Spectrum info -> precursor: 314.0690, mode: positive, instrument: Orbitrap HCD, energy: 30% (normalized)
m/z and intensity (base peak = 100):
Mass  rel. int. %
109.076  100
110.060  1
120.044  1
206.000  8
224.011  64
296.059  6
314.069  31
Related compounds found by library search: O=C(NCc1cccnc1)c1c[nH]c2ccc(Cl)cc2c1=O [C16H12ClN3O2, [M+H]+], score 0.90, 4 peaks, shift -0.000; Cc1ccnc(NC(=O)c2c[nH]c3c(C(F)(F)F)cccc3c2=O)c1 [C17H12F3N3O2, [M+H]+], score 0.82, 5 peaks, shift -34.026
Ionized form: [M+H]+
Formula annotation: C16H12ClN3O2
What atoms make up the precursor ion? C16H13ClN3O2+
So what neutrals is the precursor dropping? H2O (water) to 296.059
Give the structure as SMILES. Cc1cccnc1NC(=O)c1c[nH]c2c(Cl)cccc2c1=O
